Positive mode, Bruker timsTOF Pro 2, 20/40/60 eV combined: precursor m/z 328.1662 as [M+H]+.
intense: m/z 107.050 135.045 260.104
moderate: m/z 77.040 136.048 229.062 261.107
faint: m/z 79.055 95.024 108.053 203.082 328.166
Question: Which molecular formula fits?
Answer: C18H21N3O3
Question: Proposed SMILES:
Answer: c1(C(=O)N(C)Cc2ccc(C(=O)O)cc2)ccnn1C1CCCC1
